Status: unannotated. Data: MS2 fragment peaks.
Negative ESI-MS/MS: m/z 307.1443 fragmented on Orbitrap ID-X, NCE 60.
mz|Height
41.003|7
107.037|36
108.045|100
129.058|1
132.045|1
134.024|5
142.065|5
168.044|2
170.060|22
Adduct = [M-H]-
Neutral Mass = 308.1525
Precursor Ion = C19H19N2O2-
Fragments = 170.060 C11H8NO-, 108.045 C6H6NO-, 107.037 C6H5NO-
Formula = C19H20N2O2
Rdbe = 11
Groups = amide; benzene ring; indole
Smiles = c1ccc(OCC)c(NC(=O)CCc2cccc3[nH]ccc23)c1
Name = N-(2-ETHOXYPHENYL)-3-(1H-INDOL-4-YL)PROPANAMIDE
